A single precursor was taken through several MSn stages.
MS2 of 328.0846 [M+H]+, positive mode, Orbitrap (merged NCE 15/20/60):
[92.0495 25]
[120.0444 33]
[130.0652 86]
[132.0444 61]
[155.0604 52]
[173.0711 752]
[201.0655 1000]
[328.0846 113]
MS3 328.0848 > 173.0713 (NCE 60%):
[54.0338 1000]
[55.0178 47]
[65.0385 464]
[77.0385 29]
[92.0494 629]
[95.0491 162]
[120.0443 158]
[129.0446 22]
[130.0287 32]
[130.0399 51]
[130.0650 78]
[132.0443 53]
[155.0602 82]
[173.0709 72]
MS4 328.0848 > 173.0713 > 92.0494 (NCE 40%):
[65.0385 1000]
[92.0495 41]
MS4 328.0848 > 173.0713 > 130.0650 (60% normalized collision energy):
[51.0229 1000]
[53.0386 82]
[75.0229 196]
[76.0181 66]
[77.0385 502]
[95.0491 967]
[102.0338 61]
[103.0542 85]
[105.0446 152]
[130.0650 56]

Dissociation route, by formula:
C17H15ClN3O2+ -(C7H6ClNO)-> C10H9N2O+ -(C4H3NO)-> C6H6N+
C17H15ClN3O2+ -(C7H6ClNO)-> C10H9N2O+ -(CHNO)-> C9H8N+
Formula	C17H14ClN3O2
Name	N-(3-chlorophenyl)-3-(4-oxo-3,4-dihydroquinazolin-2-yl)propanamide
Smiles	O=C(CCc1nc(=O)c2ccccc2[nH]1)Nc1cccc(Cl)c1
